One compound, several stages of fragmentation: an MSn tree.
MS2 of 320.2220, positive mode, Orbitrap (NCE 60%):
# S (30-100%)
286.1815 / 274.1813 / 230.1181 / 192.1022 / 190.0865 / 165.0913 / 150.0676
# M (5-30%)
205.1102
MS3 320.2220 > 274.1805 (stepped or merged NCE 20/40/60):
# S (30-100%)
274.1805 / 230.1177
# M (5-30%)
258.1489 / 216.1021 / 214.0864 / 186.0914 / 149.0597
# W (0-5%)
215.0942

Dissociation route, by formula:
C19H30NO3+ -(C2H6O)-> C17H24NO2+
ADDUCT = [M+H]+
FORMULA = C19H29NO3
SMILES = COc1cc2c(cc1OC)C1CC(O)C(CC(C)C)CN1CC2
